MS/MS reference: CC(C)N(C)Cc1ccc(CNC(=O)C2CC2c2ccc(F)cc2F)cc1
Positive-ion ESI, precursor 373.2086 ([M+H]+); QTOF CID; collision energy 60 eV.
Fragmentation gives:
s (above 30% of base peak): 163.0362 [C10H5F2+] 153.0517 [C9H7F2+] 133.0454 [C9H6F+] 127.0360 [C7H5F2+] 181.0466 [C10H7F2O+]. m (5-30%): 151.0361 [C9H5F2+] 120.0811 [C8H10N+] 91.0544 [C7H7+] 93.0702 [C7H9+] 191.0422 77.0388 [C6H5+] 143.0297 [C10H4F+] 161.0403 [C10H6FO+]. w (below 5%): 180.0388 [C10H6F2O+] 103.0549 119.0729 [C8H9N+].
